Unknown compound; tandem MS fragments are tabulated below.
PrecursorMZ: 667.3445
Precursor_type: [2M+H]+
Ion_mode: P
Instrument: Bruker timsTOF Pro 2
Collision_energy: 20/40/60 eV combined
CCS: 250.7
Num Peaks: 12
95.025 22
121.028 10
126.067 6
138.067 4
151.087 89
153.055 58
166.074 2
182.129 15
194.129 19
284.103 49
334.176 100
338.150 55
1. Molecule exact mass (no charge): 333.1689
2. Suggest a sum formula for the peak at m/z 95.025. C4H3N2O+
3. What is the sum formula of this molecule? C17H23N3O4
4. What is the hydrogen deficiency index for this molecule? 8
5. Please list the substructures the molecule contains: ester; amide; methoxy; furan; pyrazole
6. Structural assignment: N(C)(Cc1cc(C(=O)OC)c(C)o1)C(=O)c1cnn(C(C)(C)C)c1
